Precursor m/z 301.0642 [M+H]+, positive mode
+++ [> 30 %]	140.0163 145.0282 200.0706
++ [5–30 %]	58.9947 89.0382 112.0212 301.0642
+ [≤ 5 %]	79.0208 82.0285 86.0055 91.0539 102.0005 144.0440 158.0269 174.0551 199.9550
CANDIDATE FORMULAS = C15H12N2O3S (+0.2 ppm), C8H12N8OS2 (-2.1 ppm), C8H18ClN4O2PS (-2.5 ppm), C11H16F3O2PS (+2.8 ppm), C10H7F3N6O2 (-4.4 ppm); 31 CHNOPSFCl formulas within 5 ppm
FORMULA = C15H12N2O3S
FRAGMENTS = 200.0706 C12H10NO2+, 174.0551 C10H8NO2+, 145.0282 C9H5O2+, 140.0163 C6H6NOS+, 112.0212 C5H6NS+, 89.0382 C7H5+, 82.0285 C4H4NO+
SMILES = n1ccsc1OC1CN(C(=O)c2cc3ccccc3o2)C1
INSTRUMENT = Orbitrap ID-X
COLLISION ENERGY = stepped or merged NCE 20/30/60
